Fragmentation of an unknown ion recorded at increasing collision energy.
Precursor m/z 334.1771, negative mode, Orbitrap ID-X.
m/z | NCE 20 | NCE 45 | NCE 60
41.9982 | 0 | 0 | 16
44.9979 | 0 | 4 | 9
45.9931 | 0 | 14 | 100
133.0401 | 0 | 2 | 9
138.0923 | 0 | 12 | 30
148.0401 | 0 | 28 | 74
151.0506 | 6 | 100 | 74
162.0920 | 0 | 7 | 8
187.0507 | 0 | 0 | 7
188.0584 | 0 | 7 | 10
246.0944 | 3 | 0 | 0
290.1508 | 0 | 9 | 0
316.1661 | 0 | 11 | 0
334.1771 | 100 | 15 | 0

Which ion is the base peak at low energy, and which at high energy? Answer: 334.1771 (C17H24N3O4-) and 45.9931 (NO2-), respectively.
By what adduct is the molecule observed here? [M-H]-
Major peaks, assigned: 316.1661 C17H22N3O3-; 151.0506 C7H7N2O2-; 148.0401 C8H6NO2-; 138.0923 C8H12NO-; 45.9931 NO2-; 41.9982 CNO-
Which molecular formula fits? C17H25N3O4
Propose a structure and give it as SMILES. Cc1c(NC(=O)C(C)N2CCCC(C(C)O)C2)cccc1[N+](=O)[O-]
